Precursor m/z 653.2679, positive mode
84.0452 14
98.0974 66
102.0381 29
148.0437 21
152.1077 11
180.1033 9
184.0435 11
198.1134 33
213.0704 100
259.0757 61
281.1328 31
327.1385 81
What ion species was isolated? [2M+H]+
Elemental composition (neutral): C15H22N2O4S
Annotated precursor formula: C30H45N4O8S2+
For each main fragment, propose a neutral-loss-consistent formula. 148.0437 C5H10NO2S+, 102.0381 C4H8NS+, 98.0974 C6H12N+
In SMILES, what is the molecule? O=C(NC1(C(=O)O)CCSC1)C1CC(=O)N(C2CCCC2)C1
Instrument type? Bruker timsTOF Pro 2
Energy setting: 60 eV
CCS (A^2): 249.3
